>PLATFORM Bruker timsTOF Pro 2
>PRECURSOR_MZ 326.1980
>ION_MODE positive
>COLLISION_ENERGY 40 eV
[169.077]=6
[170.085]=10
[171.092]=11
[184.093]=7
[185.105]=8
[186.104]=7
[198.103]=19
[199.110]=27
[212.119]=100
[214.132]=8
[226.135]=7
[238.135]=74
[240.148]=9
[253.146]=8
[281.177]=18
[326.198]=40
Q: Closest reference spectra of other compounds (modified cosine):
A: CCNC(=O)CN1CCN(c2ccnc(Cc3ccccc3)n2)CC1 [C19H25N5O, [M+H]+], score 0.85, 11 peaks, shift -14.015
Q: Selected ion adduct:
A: [M+H]+
Q: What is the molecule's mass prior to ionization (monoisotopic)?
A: 325.1903
Q: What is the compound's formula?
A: C18H23N5O
Q: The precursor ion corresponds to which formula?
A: C18H24N5O+
Q: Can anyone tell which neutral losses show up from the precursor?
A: CH3NO (formamide (or NH3 + CO)) to 281.177
Q: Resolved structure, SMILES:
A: CC(C(N)=O)N1CCN(c2ccnc(Cc3ccccc3)n2)CC1
